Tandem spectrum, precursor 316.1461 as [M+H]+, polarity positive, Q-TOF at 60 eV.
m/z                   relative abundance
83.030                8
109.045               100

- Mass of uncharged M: 315.1383
- Which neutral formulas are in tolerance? C17H18FN3O2 (+1.6 ppm), C9H23ClFN7S (-6.3 ppm), C13H24ClF2NO3 (-7.8 ppm); 34 CHNOPSFCl formulas within 10 ppm
- Formula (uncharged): C17H18FN3O2
- Key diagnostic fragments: 109.045 = fluorobenzyl
- Write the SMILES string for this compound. CCCc1nc(-c2noc(C(C)Cc3cccc(F)c3)n2)co1
